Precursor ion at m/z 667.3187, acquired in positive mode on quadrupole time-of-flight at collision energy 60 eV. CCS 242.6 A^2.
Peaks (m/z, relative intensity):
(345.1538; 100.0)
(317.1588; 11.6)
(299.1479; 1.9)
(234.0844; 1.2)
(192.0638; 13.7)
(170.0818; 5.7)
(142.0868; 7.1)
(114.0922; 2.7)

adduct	[2M+Na]+
precursor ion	C30H44N8NaO8+
formula	C15H22N4O4
smiles	C(c1noc(C2CC2)n1)N(C)C(=O)CN1CCCCC(O)C1=O
name	N-[(5-cyclopropyl-1,2,4-oxadiazol-3-yl)methyl]-2-(3-hydroxy-2-oxoazepan-1-yl)-N-methylacetamide
